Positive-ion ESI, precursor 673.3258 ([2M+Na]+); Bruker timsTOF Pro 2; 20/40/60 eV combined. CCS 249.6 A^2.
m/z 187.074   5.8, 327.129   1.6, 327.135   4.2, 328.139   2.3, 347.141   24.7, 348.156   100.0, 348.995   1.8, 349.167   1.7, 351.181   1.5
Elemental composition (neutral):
C20H23NO3
Can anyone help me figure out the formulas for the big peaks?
348.156 C20H23NNaO3+; 187.074 C10H12NaO2+
How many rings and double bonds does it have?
10
What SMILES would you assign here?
CCc1ccc(CC(=O)NC(C)(Cc2ccccc2)C(=O)O)cc1
